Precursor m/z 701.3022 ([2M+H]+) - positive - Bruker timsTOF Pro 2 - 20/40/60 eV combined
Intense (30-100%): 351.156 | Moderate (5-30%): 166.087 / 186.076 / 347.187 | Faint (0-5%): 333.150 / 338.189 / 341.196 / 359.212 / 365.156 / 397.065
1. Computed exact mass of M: 350.1478
2. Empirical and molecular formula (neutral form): C17H22N2O6
3. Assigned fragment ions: 351.156 C17H23N2O6+, 186.076 C8H12NO4+, 166.087 C9H12NO2+
4. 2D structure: COc1cc(OC)cc(N2CC(C(=O)N(C)CCC(=O)O)CC2=O)c1
